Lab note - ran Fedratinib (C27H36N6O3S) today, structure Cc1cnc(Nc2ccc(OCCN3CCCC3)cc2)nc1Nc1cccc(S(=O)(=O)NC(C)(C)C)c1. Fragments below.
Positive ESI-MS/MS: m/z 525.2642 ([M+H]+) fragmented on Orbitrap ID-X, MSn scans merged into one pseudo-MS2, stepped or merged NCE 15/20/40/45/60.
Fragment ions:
55.0541/0.07
56.0493/0.22
69.0696/0.03
70.0648/0.12
71.0726/0.08
84.0804/0.27
98.0961/1.00
317.1393/0.03
525.2641/0.19
